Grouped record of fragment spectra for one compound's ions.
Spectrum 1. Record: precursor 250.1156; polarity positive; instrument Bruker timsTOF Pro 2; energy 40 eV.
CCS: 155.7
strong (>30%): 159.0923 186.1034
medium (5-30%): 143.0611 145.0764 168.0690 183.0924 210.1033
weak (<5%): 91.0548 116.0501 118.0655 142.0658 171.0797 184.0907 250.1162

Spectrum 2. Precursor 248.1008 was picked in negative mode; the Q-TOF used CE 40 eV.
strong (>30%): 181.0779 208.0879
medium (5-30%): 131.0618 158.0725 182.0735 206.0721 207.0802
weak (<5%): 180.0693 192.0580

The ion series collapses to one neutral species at 249.1083 from 250.1156 as [M+H]+, 249.1081 from 248.1008 as [M-H]-.
Formula	C13H13F2N3
Fragments	from the [M-H]- precursor, 208.0879 C13H10N3-; 182.0735 C11H8N3-; 181.0779 C12H9N2-; 158.0725 C9H8N3-; 131.0618 C8H7N2-
Smiles	Cc1ccc2ncnc(NC3CC(F)(F)C3)c2c1
Name	N-(3,3-difluorocyclobutyl)-6-methylquinazolin-4-amine
